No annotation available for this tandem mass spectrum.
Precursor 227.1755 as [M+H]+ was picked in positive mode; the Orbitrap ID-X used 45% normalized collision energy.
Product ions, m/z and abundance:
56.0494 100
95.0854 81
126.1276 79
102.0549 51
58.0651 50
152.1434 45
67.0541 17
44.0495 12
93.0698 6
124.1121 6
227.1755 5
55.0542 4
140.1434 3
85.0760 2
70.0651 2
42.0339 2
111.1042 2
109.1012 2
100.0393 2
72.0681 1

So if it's [M+H]+, the molecule itself is 227.1755 - 1.0073 = 226.1682 Da.
Within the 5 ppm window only C12H22N2O2 is returned (error +0.4 ppm, RDBE 3).
Major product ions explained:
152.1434 C10H18N+, loss of glycine (C2H5NO2)
126.1276 C8H16N+, loss of C4H7NO2
102.0549 C4H8NO2+, loss of C8H15N
95.0854 C7H11+, loss of C5H12N2O2
67.0541 C5H7+, loss of C7H16N2O2
58.0651 C3H8N+, loss of C9H15NO2
56.0494 C3H6N+, loss of C9H17NO2
The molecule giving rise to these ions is CN1CCN(CC(=O)O)C2(CCCCC2)C1 (C12H22N2O2).
